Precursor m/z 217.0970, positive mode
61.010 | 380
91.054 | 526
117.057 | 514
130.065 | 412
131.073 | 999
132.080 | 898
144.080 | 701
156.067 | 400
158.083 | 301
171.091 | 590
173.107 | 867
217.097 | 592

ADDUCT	[M+H]+
CANDIDATE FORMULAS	C12H12N2O2 (-0.7 ppm), C9H16ClF3 (+2.1 ppm), C7H13ClN6 (+3.2 ppm)
FORMULA	C12H12N2O2
PRECURSOR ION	C12H13N2O2+
FRAGMENTS	173.107 C11H13N2+; 171.091 C11H11N2+; 158.083 C10H10N2+; 156.067 C10H8N2+
NEUTRAL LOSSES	CO2 (carbon dioxide) to 173.107, CH2O2 (formic acid (or H2O + CO)) to 171.091
GROUPS	carboxylic acid, benzene ring, imidazole
SMILES	CCc1[nH]c(-c2ccccc2)nc1C(=O)O
INSTRUMENT	Orbitrap ID-X
COLLISION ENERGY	NCE 45%
